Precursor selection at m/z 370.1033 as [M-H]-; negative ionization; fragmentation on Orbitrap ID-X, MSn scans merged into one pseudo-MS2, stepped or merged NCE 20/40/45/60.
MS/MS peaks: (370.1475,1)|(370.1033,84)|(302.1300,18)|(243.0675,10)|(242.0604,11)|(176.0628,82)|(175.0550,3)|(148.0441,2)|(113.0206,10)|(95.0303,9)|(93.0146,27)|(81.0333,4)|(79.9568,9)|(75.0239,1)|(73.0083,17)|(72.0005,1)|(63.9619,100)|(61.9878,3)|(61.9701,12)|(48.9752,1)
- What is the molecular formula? C16H19F2N3O3S
- Output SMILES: O=S(=O)(Cc1cc(F)ccc1F)Nc1cnn(CC2CCCCO2)c1
